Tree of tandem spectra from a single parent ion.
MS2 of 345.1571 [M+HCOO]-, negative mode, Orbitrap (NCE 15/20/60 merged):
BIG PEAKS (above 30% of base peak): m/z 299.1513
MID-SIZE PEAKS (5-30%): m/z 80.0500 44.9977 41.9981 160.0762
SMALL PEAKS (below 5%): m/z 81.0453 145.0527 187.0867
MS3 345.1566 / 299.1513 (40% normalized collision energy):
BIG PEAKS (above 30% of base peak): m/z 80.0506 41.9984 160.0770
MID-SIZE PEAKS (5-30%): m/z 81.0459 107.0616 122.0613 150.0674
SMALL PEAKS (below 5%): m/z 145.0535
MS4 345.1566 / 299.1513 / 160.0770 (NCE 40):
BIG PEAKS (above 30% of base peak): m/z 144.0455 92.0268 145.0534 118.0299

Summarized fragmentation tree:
C17H21N4O4-, minus CH2O2 gives C16H19N4O2-, minus C6H9N3O gives C10H10NO-
What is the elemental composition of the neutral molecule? C16H20N4O2
Please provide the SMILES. COc1cccc(N2CCN(C(=O)c3[nH]ncc3C)CC2)c1
